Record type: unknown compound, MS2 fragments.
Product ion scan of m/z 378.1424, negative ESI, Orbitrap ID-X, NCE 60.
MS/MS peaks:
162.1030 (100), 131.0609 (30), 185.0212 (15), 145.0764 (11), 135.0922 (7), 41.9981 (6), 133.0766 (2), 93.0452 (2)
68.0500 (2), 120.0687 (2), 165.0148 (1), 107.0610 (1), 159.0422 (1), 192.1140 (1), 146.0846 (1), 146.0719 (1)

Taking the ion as [M-H]-, the neutral mass is 378.1424 + 1.0073 = 379.1497 Da.
50 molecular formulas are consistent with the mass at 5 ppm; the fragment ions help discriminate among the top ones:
C12H17F4N9O +1.2 ppm, 100%
C17H17N9O2 -2.2 ppm, 99%
C19H20F3N3O2 -2.9 ppm, 100%
C14H26N3O7P -3.1 ppm, 100%
C19H20F3N3O2 and C12H17F4N9O tie on the fragments. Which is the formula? C19H20F3N3O2 (-2.9 ppm, RDBE 10).
Fragment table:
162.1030 C9H12N3-, loss of C10H7F3O2
145.0764 C9H9N2-, loss of C10H10F3NO2
135.0922 C8H11N2-, loss of C11H8F3NO2
131.0609 C8H7N2-, loss of C11H12F3NO2
41.9981 CNO-, loss of C18H19F3N2O; cyanate
Best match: O=C(Cc1ccc(C(F)(F)F)cc1)N1CCc2[nH]cnc2C12CCOCC2 [C19H20F3N3O2]
